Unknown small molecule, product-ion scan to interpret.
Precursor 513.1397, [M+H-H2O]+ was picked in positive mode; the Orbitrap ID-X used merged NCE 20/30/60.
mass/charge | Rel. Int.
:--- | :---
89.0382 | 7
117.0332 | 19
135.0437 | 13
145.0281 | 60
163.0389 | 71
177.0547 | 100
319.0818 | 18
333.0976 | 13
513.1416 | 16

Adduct [M+H-H2O]+ -> M = 513.1397 + 17.0033 = 530.1430 Da
Within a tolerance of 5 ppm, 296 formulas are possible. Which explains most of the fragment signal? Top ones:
C22H23ClN8O6 +0.2 ppm, 100%
C27H30O7S2 -0.6 ppm, 100%
C26H26O12 +1.1 ppm, 100%
Coverage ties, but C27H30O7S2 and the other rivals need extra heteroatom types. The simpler C26H26O12 is right (+1.1 ppm; RDBE 14).
Fragment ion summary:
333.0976 C17H17O7+, loss of C9H8O4
319.0818 C16H15O7+, loss of C10H10O4
177.0547 C10H9O3+, loss of C16H16O8; feruloyl acylium
163.0389 C9H7O3+, loss of C17H18O8; caffeoyl acylium
145.0281 C9H5O2+, loss of C17H20O9
135.0437 C8H7O2+, loss of C18H18O9
117.0332 C8H5O+, loss of C18H20O10
Fragment-to-structure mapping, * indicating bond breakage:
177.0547 *C(=O)C=Cc1ccc(O)c(OC)c1
163.0389 *C(=O)C=Cc1ccc(O)c(O)c1
135.0437 *C=Cc1ccc(O)c(O)c1
Answer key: 4-Caffeoyl-5-feruloylquinic acid (C26H26O12); SMILES COc1cc(C=CC(=O)OC2CC(O)(C(=O)O)CC(O)C2OC(=O)C=Cc2ccc(O)c(O)c2)ccc1O
What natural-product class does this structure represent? Shikimates and Phenylpropanoids; Phenylpropanoids (C6-C3)
Organisms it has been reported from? Coffea canephora
